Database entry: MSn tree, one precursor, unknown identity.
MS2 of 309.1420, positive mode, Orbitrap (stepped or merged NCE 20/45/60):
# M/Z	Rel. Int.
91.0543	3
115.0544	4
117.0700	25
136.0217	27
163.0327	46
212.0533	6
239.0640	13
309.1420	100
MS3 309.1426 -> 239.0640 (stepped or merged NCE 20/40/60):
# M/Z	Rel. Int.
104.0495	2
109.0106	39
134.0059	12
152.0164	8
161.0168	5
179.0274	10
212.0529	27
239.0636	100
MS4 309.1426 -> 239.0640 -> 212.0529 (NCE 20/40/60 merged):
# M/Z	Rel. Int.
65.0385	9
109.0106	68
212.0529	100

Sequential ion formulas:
C19H21N2S+ -(C5H10)-> C14H11N2S+ -(CHN)-> C13H10NS+
Which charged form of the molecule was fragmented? [M+H]+
MolecularFormula: C19H20N2S
Output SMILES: CC(C)C1CN2C(=NC1c1ccccc1)Sc1ccccc12
